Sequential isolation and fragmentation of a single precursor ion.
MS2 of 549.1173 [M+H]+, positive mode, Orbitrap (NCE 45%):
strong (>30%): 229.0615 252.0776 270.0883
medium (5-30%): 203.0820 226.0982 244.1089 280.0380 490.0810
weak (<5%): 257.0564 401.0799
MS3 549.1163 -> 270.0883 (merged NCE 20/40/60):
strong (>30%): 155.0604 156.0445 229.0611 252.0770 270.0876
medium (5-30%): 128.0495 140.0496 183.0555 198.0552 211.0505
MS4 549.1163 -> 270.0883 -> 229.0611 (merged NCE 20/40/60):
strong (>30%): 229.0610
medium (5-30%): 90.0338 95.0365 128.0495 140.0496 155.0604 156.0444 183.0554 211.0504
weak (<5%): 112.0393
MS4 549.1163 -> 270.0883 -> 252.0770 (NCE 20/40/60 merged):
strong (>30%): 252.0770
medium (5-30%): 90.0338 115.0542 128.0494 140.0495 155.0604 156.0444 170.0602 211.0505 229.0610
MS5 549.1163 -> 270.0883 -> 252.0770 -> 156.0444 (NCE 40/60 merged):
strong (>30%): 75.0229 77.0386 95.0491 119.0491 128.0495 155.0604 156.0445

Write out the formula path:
C23H17F8N4O3+ -(C9H5F8N)-> C14H12N3O3+ -(C2H3N)-> C12H9N2O3+
C23H17F8N4O3+ -(C9H5F8N)-> C14H12N3O3+ -(H2O)-> C14H10N3O2+
1. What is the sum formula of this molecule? C23H16F8N4O3
2. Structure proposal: CNC(=O)c1cc(Oc2ccc(NC(=O)Nc3cc(C(F)(C(F)(F)F)C(F)(F)F)ccc3F)cc2)ccn1
3. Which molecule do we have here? APS6-45
